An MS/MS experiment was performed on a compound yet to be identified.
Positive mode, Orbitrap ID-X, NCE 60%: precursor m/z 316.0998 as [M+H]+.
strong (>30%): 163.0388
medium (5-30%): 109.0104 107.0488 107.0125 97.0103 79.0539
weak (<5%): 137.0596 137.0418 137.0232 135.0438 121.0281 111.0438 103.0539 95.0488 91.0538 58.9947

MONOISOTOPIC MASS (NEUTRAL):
315.0929
Molecular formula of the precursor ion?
C17H18NO3S+
Formula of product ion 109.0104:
C6H5S+
Molecular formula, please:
C17H17NO3S
DBE:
10
Present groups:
amide; benzene ring; thiophene
Structure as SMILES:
O=C(NCC1(c2ccsc2)CC1)c1cccc2c1OCCO2
